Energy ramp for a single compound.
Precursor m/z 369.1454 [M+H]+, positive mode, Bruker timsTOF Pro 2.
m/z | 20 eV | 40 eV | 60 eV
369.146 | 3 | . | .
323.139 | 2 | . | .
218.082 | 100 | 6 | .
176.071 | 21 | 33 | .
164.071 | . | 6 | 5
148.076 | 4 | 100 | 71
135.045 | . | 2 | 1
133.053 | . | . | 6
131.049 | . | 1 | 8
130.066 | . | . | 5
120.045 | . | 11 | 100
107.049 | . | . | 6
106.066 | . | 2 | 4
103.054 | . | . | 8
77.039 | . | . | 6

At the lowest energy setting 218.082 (C12H12NO3+) is the base peak; at the highest, 120.045 (C7H6NO+) is.
formula	C20H20N2O5
smiles	O=C(O)C(NC(=O)CCN1C(=O)C(C)Oc2ccccc21)c1ccccc1
name	(2R)-2-[3-(2-methyl-3-oxo-3,4-dihydro-2H-1,4-benzoxazin-4-yl)propanamido]-2-phenylacetic acid
